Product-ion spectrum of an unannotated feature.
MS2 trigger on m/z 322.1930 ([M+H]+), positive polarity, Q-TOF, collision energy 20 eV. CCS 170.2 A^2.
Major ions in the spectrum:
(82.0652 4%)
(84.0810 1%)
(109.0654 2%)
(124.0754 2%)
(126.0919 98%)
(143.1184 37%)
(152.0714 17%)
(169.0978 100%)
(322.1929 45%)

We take [M+H]+, so the intact neutral weighs 322.1930 - 1.0073 = 321.1857 Da.
Within 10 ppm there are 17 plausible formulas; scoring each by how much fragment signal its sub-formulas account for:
C17H24FN3O2 +1.5 ppm, 99%
C14H25F2N3O3 -2.1 ppm, 93%
C20H23N3O +5.0 ppm, 54%
C12H27N5O3S +7.0 ppm, 93%
C14H28FN3O2S -9.0 ppm, 93%
Fragment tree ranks C17H24FN3O2 first (+1.5 ppm, RDBE 7).
Product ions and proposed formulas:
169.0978 C8H13N2O2+, loss of C9H12FN
152.0714 C8H10NO2+, loss of C9H15FN2
143.1184 C7H15N2O+, loss of C10H10FNO
126.0919 C7H12NO+, loss of C10H13FN2O
82.0652 C5H8N+, loss of C12H17FN2O2
Fragment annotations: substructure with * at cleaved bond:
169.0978 *C(=O)N1CCC(CC(N)=O)CC1
152.0714 *C(=O)CC1CCN(C(*)=O)CC1
143.1184 *N1CCC(CC(N)=O)CC1
82.0652 *C1CCN(*)CC1
Solution: 4-(carbamoylmethyl)-N-[3-(3-fluorophenyl)propyl]piperidine-1-carboxamide (C17H24FN3O2), SMILES C(CNC(=O)N1CCC(CC(N)=O)CC1)Cc1cccc(F)c1.
